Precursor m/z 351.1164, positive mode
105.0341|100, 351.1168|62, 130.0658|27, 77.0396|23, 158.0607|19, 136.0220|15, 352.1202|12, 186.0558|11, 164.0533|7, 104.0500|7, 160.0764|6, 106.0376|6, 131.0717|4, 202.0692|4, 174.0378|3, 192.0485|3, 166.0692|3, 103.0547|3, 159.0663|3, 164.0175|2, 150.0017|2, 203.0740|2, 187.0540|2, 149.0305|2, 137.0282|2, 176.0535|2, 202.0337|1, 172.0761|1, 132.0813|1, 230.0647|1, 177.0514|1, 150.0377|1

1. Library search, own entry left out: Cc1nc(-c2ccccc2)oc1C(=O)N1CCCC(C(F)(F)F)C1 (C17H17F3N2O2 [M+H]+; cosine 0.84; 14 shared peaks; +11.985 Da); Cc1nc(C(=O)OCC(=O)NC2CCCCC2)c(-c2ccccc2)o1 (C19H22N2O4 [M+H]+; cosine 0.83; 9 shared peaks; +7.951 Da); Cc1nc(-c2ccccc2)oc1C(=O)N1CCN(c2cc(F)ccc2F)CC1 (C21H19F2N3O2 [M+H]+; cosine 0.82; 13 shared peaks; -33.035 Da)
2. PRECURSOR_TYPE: [M+H]+
3. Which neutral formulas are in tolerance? C20H18N2O2S (+0.6 ppm), C12H22N4O4S2 (+2.5 ppm), C12H22F3O6P (-4.2 ppm), C12H22F4N2OS2 (-5.3 ppm), C12H25ClFO6P (+8.5 ppm); 107 CHNOPSFCl formulas within 10 ppm
4. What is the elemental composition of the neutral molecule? C20H18N2O2S
5. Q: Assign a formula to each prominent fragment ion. 186.0558 C11H8NO2+; 158.0607 C10H8NO+; 136.0220 C7H6NS+; 130.0658 C9H8N+; 77.0396 C6H5+
6. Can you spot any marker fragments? 77.0396 = phenyl
7. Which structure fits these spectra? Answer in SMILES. c1cccc2c1N(C(=O)c1oc(-c3ccccc3)nc1C)CCCS2
8. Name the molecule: 5-(4-methyl-2-phenyl-1,3-oxazole-5-carbonyl)-2,3,4,5-tetrahydro-1,5-benzothiazepine
9. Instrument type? Bruker timsTOF Pro 2
10. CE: 40 eV
11. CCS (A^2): 179.1
